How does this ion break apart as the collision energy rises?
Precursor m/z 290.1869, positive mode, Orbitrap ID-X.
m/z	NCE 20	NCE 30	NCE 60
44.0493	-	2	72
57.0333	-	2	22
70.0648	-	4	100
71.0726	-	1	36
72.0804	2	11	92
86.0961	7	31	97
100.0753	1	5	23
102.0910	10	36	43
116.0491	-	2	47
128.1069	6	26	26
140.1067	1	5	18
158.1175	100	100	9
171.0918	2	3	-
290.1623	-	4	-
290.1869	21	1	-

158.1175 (C8H16NO2+) is most intense at low collision energy but is overtaken by 70.0648 (C4H8N+) at high collision energy.
- Ion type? [M+H]+
- Fragmentation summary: 158.1175 C8H16NO2+, 140.1067 C8H14NO+, 128.1069 C7H14NO+, 116.0491 C8H6N+, 102.0910 C5H12NO+, 100.0753 C5H10NO+, 86.0961 C5H12N+, 72.0804 C4H10N+
- So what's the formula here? C16H23N3O2
- Tentative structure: C(NCC1(CO)COCC(C)N1C)c1ccc(C#N)cc1
